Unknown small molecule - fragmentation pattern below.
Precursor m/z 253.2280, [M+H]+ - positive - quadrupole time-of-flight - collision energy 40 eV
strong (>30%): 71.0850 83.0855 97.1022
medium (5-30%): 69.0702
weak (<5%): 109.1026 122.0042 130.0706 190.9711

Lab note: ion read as [M+H]+, so M = 253.2280 - 1.0073 = 252.2207 Da.
Mass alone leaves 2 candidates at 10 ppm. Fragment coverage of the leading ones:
C15H28N2O +2.2 ppm, 98%
C8H25FN8 +8.3 ppm, 16%
Most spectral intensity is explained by C15H28N2O; it sits at +2.2 ppm with RDBE 3.
Interpretation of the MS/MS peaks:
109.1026 C8H13+, loss of C7H16N2O
97.1022 C7H13+, loss of C8H16N2O
83.0855 C6H11+, loss of C9H18N2O
71.0850 C5H11+, loss of C10H18N2O
69.0702 C5H9+, loss of C10H20N2O
Possible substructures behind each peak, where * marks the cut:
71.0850 *C(C)(C)CC
69.0702 *C(C)(C)CC
The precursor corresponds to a C15H28N2O species with structure CCC(C)(C)C1CCC(NC(=O)NC2CC2)CC1.
